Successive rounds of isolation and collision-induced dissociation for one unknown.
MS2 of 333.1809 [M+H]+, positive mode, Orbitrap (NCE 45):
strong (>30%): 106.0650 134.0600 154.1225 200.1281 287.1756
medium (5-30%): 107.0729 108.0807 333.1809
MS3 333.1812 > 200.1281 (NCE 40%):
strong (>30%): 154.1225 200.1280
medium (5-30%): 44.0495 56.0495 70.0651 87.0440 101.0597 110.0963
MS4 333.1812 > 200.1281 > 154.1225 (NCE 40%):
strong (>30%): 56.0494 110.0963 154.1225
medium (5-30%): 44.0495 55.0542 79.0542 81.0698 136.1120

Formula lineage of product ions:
C18H25N2O4+ -(C8H7NO)-> C10H18NO3+ -(CH2O2)-> C9H16NO+
- Identify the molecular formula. C18H24N2O4
- What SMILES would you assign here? Cc1ccncc1CC(=O)N1CCC(C2CCC(C(=O)O)O2)CC1
